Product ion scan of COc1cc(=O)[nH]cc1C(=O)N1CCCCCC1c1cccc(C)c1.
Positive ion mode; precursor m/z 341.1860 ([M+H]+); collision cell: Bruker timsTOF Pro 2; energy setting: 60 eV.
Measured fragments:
"152.0347","100" <C7H6NO3+>
"105.0702","86" <C8H9+>
"124.0398","34" <C6H6NO2+>
"91.0545","32" <C7H7+>
"108.0445","28" <C6H6NO+>
"125.0236","22"
"131.0860","21" <C10H11+>
"129.0699","20" <C10H9+>
"92.9973","18" <C5HO2+>
"188.1440","17" <C13H18N+>
"116.0625","17" <C9H8+>
"79.0544","15" <C6H7+>
"115.0544","15" <C9H7+>
"77.0388","13" <C6H5+>
"103.0543","13" <C8H7+>
"96.0447","12" <C5H6NO+>
